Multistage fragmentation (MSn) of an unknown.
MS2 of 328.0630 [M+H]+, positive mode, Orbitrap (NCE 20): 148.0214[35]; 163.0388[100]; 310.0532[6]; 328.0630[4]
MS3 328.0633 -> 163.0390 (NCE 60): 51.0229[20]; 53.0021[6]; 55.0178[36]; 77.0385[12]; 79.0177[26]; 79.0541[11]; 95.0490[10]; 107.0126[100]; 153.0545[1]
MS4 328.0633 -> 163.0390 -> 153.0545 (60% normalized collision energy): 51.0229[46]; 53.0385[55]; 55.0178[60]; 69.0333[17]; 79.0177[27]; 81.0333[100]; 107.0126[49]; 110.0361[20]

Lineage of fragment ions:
C17H14NO4S+ -(C8H7NOS)-> C9H7O3+
Formula	C17H13NO4S
Smiles	c1(C(=O)OCc2nc3ccccc3s2)ccc2c(c1)OCCO2
